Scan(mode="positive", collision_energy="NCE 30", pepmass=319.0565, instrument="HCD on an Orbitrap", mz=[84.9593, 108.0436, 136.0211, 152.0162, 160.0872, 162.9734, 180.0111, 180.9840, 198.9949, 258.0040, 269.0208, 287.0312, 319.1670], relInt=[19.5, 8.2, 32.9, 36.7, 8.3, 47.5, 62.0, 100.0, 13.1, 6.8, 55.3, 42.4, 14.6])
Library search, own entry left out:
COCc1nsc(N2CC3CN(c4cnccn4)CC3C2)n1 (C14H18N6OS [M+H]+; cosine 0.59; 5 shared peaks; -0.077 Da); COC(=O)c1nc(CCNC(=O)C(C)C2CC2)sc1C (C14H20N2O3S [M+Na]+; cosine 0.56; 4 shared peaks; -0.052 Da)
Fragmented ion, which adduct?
[M+H]+
Formulas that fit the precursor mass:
C15H14N2O2S2 (-1.4 ppm), C8H16Cl2N4O5 (-1.7 ppm), C13H15ClO7 (-4.4 ppm); 45 CHNOPSFCl formulas within 5 ppm
Top-ranked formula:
C15H14N2O2S2
Interpreted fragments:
287.0312 C14H11N2OS2+; 269.0208 C14H9N2S2+; 152.0162 C7H6NOS+
